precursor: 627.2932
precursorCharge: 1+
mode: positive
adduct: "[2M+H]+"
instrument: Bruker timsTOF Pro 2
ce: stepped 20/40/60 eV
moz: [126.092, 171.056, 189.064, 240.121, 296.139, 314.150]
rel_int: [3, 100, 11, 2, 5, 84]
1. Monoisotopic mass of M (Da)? 313.1426
2. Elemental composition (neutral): C17H19N3O3
3. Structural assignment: CC(CN(C(=O)c1ccc(-n2cccn2)cc1)C1CC1)C(=O)O
